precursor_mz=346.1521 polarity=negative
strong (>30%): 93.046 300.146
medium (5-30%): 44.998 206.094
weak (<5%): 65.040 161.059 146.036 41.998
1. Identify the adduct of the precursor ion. [M+HCOO]-
2. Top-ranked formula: C15H19N5O2
3. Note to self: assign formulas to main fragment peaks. 300.146 C15H18N5O2-; 206.094 C10H12N3O2-; 93.046 C5H5N2-; 65.040 C5H5-
4. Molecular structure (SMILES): Cc1nnccc1C(=O)NCC1(c2cnn(C)c2)CCCO1
5. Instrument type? Orbitrap ID-X, MSn scans merged into one pseudo-MS2
6. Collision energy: NCE 15/20/40/60 merged
